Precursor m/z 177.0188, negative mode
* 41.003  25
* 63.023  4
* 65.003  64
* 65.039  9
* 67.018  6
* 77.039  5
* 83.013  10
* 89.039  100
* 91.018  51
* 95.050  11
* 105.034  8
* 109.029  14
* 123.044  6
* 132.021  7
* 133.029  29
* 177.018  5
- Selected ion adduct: [M-H]-
- Candidate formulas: C4H7ClN4O2 (+1.8 ppm), C9H6O4 (-3.0 ppm), C10H7FS (+4.6 ppm); 4 CHNOPSFCl formulas within 5 ppm
- Empirical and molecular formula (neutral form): C9H6O4
- Looking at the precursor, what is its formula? C9H5O4-
- Which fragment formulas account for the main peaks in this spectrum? 133.029 C8H5O2-, 132.021 C8H4O2-
- How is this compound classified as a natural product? Shikimates and Phenylpropanoids; Coumarins; Simple coumarins
- Identify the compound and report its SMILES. O=c1ccc2c(O)cc(O)cc2o1
- Annotated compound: 5,7-Dihydroxycoumarin
- What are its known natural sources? Haplophyllum dauricum
- Instrument: Orbitrap ID-X
- Energy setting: NCE 60
